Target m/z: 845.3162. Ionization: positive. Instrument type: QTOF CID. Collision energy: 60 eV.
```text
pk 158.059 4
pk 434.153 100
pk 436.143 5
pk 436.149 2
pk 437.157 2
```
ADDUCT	[2M+Na]+
FORMULA	C22H25N3O3S
SMILES	C1CN(C(=O)c2cn(C)c3ccccc23)CCCN1S(=O)(=O)c1ccc(C)cc1
NAME	1-methyl-3-[4-(4-methylbenzenesulfonyl)-1,4-diazepane-1-carbonyl]-1H-indole
